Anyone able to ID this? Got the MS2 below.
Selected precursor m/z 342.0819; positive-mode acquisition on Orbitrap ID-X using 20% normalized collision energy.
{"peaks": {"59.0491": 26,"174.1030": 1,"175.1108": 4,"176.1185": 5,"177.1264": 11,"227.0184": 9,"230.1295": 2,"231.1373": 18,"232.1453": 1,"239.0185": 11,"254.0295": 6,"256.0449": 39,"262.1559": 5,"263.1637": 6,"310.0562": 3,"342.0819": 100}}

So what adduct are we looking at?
[M+H]+
What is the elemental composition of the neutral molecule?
C14H20BrN3O2
Can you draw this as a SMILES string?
COC(C)C(=O)N1CCc2c(Br)cnc(N(C)C)c2C1
